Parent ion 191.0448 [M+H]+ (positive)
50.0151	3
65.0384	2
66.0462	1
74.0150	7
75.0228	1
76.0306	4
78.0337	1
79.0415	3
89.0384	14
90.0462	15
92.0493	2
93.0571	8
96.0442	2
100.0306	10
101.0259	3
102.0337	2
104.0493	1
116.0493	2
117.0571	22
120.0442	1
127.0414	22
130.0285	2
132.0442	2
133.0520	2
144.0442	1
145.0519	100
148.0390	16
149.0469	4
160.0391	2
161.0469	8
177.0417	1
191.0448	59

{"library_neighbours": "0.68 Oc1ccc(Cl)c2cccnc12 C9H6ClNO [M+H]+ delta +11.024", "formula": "C9H6N2O3", "precursor_ion": "C9H7N2O3+", "fragments": "145.0519 C9H7NO+; 127.0414 C9H5N+; 117.0571 C8H7N+", "class": "Nitroquinolines and derivatives", "groups": "phenol; nitro; benzene ring; pyridine", "smiles": "O=[N+]([O-])c1ccc(O)c2ncccc12", "name": "Nitroxoline", "instrument": "Orbitrap ID-X, MSn scans merged into one pseudo-MS2", "collision_energy": "NCE 20/30/40/60 merged"}
